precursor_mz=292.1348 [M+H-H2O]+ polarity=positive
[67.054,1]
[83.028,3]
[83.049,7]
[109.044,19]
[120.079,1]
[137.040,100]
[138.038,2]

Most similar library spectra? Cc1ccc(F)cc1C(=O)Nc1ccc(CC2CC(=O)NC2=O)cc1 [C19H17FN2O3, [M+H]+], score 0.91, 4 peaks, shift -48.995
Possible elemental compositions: C9H20FN7O2S (-0.8 ppm), C16H20FNO4 (+1.5 ppm), C17H16FN5 (-2.9 ppm), C6H19ClF3N9 (-7.5 ppm), C13H24FNO4S (-9.4 ppm); 30 CHNOPSFCl formulas within 10 ppm
Formula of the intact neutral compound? C16H20FNO4
Fragmentation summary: 137.040 C8H6FO+, 109.044 C7H6F+, 83.049 C5H7O+
Substructure-indicative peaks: 109.044 = fluorobenzyl
Resolved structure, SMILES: Cc1ccc(F)c(C(=O)N(CCC(=O)O)C2CCOCC2)c1
Instrument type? Bruker timsTOF Pro 2
Collision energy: 40 eV
CCS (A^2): 163.1
